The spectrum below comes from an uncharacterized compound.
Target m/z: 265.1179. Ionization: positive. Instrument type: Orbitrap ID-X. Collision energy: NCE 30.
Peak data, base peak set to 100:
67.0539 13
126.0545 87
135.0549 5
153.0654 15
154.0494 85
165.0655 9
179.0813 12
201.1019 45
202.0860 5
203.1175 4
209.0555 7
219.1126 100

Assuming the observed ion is [M+H]+, M is 265.1179 - 1.0073 = 264.1106 Da.
The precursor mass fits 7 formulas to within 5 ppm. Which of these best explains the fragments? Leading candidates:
C11H18F2N2OS -0.6 ppm, 27%
C13H16N2O4 -1.5 ppm, 100%
C8H17ClN6O2 +1.8 ppm, 29%
C7H17N6O3P +2.5 ppm, 57%
Preferred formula C13H16N2O4 -- -1.5 ppm, RDBE 7, strongest fragment support.
Diagnostic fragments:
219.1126 C12H15N2O2+, loss of formic acid (or H2O + CO) (CH2O2)
201.1019 C12H13N2O+, loss of CH4O3
179.0813 C9H11N2O2+, loss of C4H6O2
154.0494 C7H8NO3+, loss of C6H9NO
153.0654 C7H9N2O2+, loss of C6H8O2
126.0545 C6H8NO2+, loss of C7H9NO2
67.0539 C5H7+, loss of C8H10N2O4
These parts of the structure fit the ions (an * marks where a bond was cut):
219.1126 *C(CC1CC1)NC(=O)c1cc(OC)ccn1
179.0813 *CC(*)NC(=O)c1cc(OC)ccn1
154.0494 *C(=O)NC(CC1CC1)C(=O)O
153.0654 *NC(=O)c1cc(OC)ccn1
Structure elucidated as c1(OC)ccnc(C(=O)NC(CC2CC2)C(=O)O)c1; its formula is C13H16N2O4.
